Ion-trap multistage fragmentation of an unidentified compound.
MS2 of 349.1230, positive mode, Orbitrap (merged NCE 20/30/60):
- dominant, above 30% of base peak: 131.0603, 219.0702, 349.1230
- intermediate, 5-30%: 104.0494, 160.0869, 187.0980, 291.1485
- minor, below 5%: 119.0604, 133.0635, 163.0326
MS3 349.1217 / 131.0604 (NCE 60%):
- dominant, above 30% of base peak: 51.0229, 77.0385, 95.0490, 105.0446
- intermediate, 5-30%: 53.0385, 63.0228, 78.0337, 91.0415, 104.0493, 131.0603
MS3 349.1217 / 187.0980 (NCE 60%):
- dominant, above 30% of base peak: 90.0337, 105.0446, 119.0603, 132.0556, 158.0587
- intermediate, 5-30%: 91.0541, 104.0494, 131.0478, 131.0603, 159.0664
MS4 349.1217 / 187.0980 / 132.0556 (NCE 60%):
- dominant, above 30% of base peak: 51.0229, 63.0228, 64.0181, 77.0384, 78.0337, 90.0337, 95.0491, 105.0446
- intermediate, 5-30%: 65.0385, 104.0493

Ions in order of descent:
C18H17N6S+, minus C10H10N4S gives C8H7N2+
C18H17N6S+, minus C8H6N2S gives C10H11N4+, minus C3H5N gives C7H6N3+
ADDUCT	[M+H]+
FORMULA	C18H16N6S
SMILES	CCn1c2ccccc2n2c(SCc3nc4ccccc4[nH]3)nnc12
